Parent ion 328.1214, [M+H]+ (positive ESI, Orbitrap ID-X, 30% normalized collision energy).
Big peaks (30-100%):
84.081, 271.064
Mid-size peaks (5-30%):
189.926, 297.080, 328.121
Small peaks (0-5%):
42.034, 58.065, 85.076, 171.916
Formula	C18H18ClN3O
Precursor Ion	C18H19ClN3O+
Class	Dibenzoxazepines
Smiles	CN1CCN(C2=Nc3ccccc3Oc3ccc(Cl)cc32)CC1
Name	loxapine
